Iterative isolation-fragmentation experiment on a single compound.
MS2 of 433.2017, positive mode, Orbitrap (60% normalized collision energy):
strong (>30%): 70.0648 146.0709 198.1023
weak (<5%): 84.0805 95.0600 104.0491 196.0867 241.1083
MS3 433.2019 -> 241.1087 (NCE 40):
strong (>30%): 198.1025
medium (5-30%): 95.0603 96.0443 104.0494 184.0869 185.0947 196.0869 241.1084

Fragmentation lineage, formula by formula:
C20H29N6O3S+ -(C7H16N2O2S)-> C13H13N4O+
Adduct: [M+H]+
Formula: C20H28N6O3S
Smiles: CCS(=O)(=O)N1CCC(NC(=O)N2CCCC2c2nc(-c3ccccc3)n[nH]2)CC1
